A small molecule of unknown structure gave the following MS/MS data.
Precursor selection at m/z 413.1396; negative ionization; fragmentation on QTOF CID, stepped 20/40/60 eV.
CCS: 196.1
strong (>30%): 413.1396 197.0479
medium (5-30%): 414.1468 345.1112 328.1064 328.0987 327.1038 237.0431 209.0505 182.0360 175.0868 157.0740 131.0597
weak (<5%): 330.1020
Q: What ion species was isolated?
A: [M-H]-
Q: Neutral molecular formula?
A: C21H23ClN4O3
Q: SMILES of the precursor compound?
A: C1(C)CC(=O)Nc2ccccc2N1C(=O)CNc1cc(Cl)ccc1C(=O)NCC
